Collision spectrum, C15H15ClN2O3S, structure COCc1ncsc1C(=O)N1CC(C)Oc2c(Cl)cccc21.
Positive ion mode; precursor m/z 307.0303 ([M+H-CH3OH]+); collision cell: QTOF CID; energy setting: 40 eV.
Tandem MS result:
large, over 30%: [225.047,186.034,188.015,215.027,194.037,244.024,236.993,264.985]
